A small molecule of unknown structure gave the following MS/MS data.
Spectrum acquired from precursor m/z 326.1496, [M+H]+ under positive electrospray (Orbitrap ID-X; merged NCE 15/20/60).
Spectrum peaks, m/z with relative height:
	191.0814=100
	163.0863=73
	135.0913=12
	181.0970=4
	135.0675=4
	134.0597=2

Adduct [M+H]+ -> M = 326.1496 - 1.0073 = 325.1423 Da
How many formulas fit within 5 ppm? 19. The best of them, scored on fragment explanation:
C18H19N3O3 -1.0 ppm, 100%
C13H20ClN7O +1.7 ppm, 100%
C12H20N7O2P +2.2 ppm, 100%
C11H19N9OS -3.1 ppm, 100%
C11H16FN9O2 +3.8 ppm, 100%
Rather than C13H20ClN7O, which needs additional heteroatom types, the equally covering C18H19N3O3 is selected (-1.0 ppm, RDBE 11).
Fragment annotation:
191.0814 C10H11N2O2+, loss of C8H9NO
163.0863 C9H11N2O+, loss of C9H9NO2
135.0913 C8H11N2+, loss of C10H9NO3
135.0675 C8H9NO+, loss of C10H11N2O2
Fragment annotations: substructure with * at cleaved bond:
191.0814 *C(=O)Cn1nc2c(cc1=O)CCCC2
163.0863 *Cn1nc2c(cc1=O)CCCC2
135.0675 *Nc1ccc(C(C)=O)cc1
Formula C18H19N3O3 - structure CC(=O)c1ccc(NC(=O)Cn2nc3c(cc2=O)CCCC3)cc1.
